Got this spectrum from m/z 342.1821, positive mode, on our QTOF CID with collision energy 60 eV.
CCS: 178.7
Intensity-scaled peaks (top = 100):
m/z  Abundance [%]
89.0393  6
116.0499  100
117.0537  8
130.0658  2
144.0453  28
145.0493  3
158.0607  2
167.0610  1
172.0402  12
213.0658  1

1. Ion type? [M+H]+
2. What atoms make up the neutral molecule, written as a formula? C19H23N3O3
3. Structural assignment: CC(C)C(=O)NC1CCCN(C(=O)c2cc(O)nc3ccccc23)C1
